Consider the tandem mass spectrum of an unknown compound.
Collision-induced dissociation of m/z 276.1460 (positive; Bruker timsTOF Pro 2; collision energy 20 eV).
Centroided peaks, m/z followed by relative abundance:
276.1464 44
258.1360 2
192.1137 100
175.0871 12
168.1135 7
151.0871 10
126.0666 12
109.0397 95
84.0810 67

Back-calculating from [M+H]+, 276.1460 - 1.0073 yields a neutral mass of 275.1387 Da.
formula_candidates=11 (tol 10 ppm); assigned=C13H17N5O2; error=+1.8 ppm; rdbe=8
Product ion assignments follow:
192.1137 C10H14N3O+, loss of C3H4N2O
175.0871 C10H11N2O+, loss of C3H7N3O
168.1135 C8H14N3O+, loss of C5H4N2O
151.0871 C8H11N2O+, loss of C5H7N3O
126.0666 C5H8N3O+, loss of C8H10N2O
109.0397 C5H5N2O+, loss of C8H13N3O
84.0810 C5H10N+, loss of C8H8N4O2
Here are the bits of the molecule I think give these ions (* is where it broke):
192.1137 *C1CCCC1NC(=O)c1n[nH]cc1C
168.1135 *NC1CCCC1Oc1cn[nH]c1
151.0871 *C1CCCC1Oc1cn[nH]c1
126.0666 *NC(=O)c1n[nH]cc1C
Structure: Cc1c[nH]nc1C(=O)NC1CCCC1Oc1cn[nH]c1 (C13H17N5O2).
